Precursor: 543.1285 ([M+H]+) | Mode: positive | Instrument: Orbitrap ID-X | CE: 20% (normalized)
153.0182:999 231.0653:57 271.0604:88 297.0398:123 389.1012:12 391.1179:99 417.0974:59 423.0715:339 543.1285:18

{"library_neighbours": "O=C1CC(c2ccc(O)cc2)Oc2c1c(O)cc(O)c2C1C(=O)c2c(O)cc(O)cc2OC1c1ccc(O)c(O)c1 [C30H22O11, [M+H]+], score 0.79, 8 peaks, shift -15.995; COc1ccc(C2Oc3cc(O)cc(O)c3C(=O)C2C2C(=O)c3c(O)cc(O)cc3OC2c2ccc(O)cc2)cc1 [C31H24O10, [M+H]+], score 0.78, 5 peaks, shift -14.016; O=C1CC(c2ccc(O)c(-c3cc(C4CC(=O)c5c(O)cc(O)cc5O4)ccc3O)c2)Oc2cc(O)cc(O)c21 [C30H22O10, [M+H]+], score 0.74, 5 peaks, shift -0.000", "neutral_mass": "542.1213", "candidate_formulas": "C30H22O10 (-0.1 ppm), C19H25Cl2N10O3P (-2.5 ppm), C18H24FN10O3PS2 (+3.0 ppm); 349 CHNOPSFCl formulas within 5 ppm", "formula": "C30H22O10", "class": "Biflavonoids and polyflavonoids", "smiles": "O=C1CC(c2ccc(O)cc2)Oc2c1c(O)cc(O)c2C1C(=O)c2c(O)cc(O)cc2OC1c1ccc(O)cc1", "main_genus": "Garcinia"}
